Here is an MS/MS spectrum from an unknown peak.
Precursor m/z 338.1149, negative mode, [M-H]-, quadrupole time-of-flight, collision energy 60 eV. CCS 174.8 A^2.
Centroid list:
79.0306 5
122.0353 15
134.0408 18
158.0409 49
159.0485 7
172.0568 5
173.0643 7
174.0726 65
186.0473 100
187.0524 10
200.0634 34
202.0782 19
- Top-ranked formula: C16H19F2N3OS
- Which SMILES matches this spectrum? CCC(SC)C(=O)Nc1c(C)cnn1Cc1cc(F)ccc1F
